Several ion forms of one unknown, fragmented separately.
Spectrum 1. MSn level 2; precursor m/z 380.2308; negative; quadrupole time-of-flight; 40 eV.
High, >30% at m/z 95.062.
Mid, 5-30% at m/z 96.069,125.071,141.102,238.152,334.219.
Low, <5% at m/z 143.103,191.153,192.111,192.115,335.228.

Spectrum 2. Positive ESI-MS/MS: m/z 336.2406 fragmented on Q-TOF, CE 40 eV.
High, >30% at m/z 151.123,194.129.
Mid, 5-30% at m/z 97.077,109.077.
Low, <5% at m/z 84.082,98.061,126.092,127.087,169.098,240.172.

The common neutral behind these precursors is 335.2326 from 380.2308 as [M+HCOO]-; 335.2333 from 336.2406 as [M+H]+.
Formula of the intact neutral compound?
C17H29N5O2
Assign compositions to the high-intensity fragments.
from the [M+HCOO]- precursor, 192.115 C10H14N3O-, 141.102 C7H13N2O-, 125.071 C6H9N2O-, 96.069 C5H8N2-, 95.062 C5H7N2-
Translate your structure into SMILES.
CC(=O)N1CCC(NC(=O)NCC(C)Cn2nc(C)cc2C)CC1
